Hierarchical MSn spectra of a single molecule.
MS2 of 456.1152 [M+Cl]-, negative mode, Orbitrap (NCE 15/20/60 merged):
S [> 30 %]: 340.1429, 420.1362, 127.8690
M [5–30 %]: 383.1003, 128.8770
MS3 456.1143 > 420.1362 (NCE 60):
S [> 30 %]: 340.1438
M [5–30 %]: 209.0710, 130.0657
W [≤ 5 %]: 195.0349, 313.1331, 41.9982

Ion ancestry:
C23H23ClN3O3S- -(ClH)-> C23H22N3O3S-
1. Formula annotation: C23H23N3O3S
2. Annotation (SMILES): O=S(C)(=O)N1CCCc2cc(C(=O)Nc3ccc(Cc4ccncc4)cc3)ccc21
